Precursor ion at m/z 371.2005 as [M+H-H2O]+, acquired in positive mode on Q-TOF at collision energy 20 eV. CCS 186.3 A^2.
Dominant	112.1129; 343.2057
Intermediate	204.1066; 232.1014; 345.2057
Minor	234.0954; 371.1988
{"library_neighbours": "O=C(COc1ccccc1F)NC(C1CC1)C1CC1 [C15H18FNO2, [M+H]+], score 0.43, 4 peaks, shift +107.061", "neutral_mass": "388.2032", "formula": "C18H32N2O5S", "fragments": "343.2057 C17H31N2O3S+; 232.1014 C10H18NO3S+; 204.1066 C9H18NO2S+; 112.1129 C7H14N+", "smiles": "CCCCS(=O)(=O)N1CCC(C(=O)NC2(C(=O)O)CCC(C)CC2)CC1"}
